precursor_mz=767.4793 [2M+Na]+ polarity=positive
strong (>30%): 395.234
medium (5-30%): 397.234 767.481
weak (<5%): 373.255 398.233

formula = C19H36N2O3S
precursor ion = C38H72N4NaO6S2+
instrument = Bruker timsTOF Pro 2
collision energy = 20 eV
ccs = 282.4
